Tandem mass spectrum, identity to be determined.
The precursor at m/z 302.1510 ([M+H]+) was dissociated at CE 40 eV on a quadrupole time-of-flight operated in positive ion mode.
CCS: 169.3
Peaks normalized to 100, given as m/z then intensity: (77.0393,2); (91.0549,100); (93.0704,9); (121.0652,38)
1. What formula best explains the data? C16H19N3O3
2. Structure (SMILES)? COc1ccccc1CN(CCO)C(=O)c1ccc(C)nn1
